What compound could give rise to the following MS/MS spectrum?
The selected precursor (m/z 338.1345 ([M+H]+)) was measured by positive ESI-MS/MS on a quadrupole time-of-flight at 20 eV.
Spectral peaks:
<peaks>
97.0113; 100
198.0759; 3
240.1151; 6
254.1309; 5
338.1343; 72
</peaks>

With [M+H]+ as the ion type, we get M = 338.1345 - 1.0073 = 337.1272.
Accurate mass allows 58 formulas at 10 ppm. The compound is C16H20FN3O2S (+3.6 ppm, 8 rings plus double bonds).
Assigned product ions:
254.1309 C12H17FN3O2+, loss of C4H4S
240.1151 C11H15FN3O2+, loss of C5H6S
Annotation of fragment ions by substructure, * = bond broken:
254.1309 *CN1CC(F)CC1CN(C)C(=O)c1cc(C)no1
240.1151 *N1CC(F)CC1CN(C)C(=O)c1cc(C)no1
Our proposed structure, o1nc(C)cc1C(=O)N(C)CC1CC(F)CN1Cc1cccs1, matches the formula C16H20FN3O2S.
Remember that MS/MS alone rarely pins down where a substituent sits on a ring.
